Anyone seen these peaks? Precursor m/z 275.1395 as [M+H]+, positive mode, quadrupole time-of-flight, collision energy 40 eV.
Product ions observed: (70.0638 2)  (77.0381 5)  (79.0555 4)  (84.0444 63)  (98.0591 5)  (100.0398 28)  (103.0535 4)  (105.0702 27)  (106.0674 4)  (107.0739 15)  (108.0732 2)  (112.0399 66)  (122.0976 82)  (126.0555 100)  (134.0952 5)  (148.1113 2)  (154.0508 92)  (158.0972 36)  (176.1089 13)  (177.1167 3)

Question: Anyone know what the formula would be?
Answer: C15H18N2O3
Question: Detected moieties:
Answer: amide; imide; benzene ring
Question: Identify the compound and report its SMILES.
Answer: Cc1ccc(NC(=O)CCN2C(=O)CCC2=O)cc1C
